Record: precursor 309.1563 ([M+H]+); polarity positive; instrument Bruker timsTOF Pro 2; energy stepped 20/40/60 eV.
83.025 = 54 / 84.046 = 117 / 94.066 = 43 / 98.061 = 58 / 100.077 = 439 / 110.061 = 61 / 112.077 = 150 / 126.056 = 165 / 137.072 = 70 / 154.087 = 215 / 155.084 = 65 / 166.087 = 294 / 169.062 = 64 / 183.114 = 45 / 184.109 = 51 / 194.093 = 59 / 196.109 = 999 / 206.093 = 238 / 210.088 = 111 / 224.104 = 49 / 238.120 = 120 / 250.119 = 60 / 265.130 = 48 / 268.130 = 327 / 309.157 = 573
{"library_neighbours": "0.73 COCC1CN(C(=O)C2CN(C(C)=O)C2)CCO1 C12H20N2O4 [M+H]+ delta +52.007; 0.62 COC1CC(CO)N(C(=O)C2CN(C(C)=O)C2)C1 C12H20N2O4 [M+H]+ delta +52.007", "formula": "C14H20N4O4", "diagnostic_ions": "100.077 = methylene-morpholinium", "smiles": "CC(=O)N1CC(C(=O)N2CCOC(C)C2c2nc(C)no2)C1", "name": "1-{3-[(2R,3S)-2-methyl-3-(3-methyl-1,2,4-oxadiazol-5-yl)morpholine-4-carbonyl]azetidin-1-yl}ethan-1-one"}
